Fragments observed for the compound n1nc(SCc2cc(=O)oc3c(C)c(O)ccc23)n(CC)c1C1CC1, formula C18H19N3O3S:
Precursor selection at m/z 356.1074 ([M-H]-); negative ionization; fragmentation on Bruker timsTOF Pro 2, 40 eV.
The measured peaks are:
131.051:23[C9H7O-] 136.089:40[C7H10N3-] 140.028:46[C5H6N3S-] 159.045:81[C10H7O2-] 160.053:999 168.060:415[C7H10N3S-] 188.048:987 356.106:39[C18H18N3O3S-]
